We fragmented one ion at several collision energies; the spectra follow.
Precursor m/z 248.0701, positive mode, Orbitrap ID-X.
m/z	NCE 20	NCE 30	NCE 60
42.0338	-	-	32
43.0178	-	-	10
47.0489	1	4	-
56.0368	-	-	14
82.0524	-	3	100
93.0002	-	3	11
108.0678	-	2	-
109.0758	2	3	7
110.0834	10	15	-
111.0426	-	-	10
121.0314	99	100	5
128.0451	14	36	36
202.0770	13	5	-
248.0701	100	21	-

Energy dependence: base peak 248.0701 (C8H14N3O4S+) at low CE -> 82.0524 (C4H6N2+) at high CE.
ADDUCT: [M+H]+
FRAGMENTS: 202.0770 C8H14N2O2S+; 128.0451 C4H6N3O2+; 121.0314 C4H9O2S+; 111.0426 C4H5N3O+; 110.0834 C6H10N2+; 93.0002 C2H5O2S+; 82.0524 C4H6N2+
FORMULA: C8H13N3O4S
SMILES: CCS(=O)(=O)CCn1c([N+](=O)[O-])cnc1C
NAME: tinidazole
